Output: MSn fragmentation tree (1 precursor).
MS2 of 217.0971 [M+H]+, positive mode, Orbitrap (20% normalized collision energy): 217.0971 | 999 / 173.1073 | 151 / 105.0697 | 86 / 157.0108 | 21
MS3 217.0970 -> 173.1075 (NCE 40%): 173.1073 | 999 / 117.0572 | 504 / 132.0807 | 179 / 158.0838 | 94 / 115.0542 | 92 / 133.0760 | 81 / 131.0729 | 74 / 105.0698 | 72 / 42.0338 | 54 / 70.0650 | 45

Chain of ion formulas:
C12H13N2O2+ -(CO2)-> C11H13N2+
Formula	C12H12N2O2
Smiles	Cc1nn(-c2ccccc2)c(C)c1C(=O)O
